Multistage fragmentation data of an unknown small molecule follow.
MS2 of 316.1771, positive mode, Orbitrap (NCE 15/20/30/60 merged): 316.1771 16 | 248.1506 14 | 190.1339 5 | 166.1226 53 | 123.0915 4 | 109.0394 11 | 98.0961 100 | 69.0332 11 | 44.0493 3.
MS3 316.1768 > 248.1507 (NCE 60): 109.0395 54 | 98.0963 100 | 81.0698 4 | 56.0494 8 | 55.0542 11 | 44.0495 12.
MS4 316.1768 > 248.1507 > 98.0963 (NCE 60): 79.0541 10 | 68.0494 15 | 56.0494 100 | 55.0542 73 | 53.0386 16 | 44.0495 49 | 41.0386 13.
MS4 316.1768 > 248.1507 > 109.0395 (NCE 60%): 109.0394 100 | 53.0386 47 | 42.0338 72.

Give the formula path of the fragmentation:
C16H22N5O2+ -(C4H4O)-> C12H18N5O+ -(C6H6N4O)-> C6H12N+
C16H22N5O2+ -(C4H4O)-> C12H18N5O+ -(C7H13N3)-> C5H5N2O+
adduct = [M+H]+
formula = C16H21N5O2
smiles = Cn1cc(-c2nc(C3CCCCCN3C(=O)C3CC3)no2)cn1
